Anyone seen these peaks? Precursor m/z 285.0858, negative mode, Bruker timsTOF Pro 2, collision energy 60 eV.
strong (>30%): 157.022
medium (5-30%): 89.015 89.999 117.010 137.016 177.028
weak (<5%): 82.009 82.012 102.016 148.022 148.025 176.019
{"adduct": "[M-H]-", "formula": "C13H13F3N2O2", "name": "2-(cyclopent-2-en-1-yl)-N-[2-oxo-5-(trifluoromethyl)-1,2-dihydropyridin-3-yl]acetamide", "smiles": "O=C(CC1C=CCC1)Nc1cc(C(F)(F)F)c[nH]c1=O"}
